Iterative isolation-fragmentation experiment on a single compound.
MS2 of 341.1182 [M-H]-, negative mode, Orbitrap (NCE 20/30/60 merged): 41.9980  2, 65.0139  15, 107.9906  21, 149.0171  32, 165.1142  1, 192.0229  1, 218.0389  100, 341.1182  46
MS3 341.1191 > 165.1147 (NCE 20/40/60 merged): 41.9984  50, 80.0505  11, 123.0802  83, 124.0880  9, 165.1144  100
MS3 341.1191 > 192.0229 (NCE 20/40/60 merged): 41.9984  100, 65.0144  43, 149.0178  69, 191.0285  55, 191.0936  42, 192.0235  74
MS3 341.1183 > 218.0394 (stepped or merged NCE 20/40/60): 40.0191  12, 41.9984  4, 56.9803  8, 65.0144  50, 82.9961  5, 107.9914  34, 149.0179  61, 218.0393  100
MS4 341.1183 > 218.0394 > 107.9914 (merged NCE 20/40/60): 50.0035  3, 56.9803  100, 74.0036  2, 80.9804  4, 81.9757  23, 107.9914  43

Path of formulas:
C16H17N6OS- -(C8H4N2OS)-> C8H13N4-
C16H17N6OS- -(C8H11N3)-> C8H6N3OS-
C16H17N6OS- -(C6H9N3)-> C10H8N3OS-
{"formula": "C16H18N6OS", "name": "5-[3-(PROPAN-2-YL)-5H,6H,7H,8H-[1,2,4]TRIAZOLO[4,3-A]PYRAZINE-7-CARBONYL]-3-(THIOPHEN-2-YL)-1H-PYRAZOLE", "smiles": "CC(C)c1nnc2n1CCN(C(=O)c1cc(-c3cccs3)[nH]n1)C2"}
